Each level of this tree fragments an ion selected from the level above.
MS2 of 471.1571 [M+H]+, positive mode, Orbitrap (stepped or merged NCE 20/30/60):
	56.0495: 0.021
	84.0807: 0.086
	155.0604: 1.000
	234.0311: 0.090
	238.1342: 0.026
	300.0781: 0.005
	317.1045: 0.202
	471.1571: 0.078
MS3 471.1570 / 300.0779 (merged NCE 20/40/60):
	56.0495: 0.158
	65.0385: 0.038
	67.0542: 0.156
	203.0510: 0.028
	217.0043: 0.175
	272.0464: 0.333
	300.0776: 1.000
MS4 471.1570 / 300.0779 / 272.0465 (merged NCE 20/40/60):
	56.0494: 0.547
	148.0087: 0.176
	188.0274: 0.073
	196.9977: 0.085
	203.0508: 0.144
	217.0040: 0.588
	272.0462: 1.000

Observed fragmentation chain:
C23H22F3N6S+, minus C10H9N3 gives C13H13F3N3S+, minus C2H4 gives C11H9F3N3S+
formula: C23H21F3N6S
smiles: N#Cc1cc2cc(CN3CCC(Nc4ncnc5sc(CC(F)(F)F)cc45)CC3)ccc2[nH]1
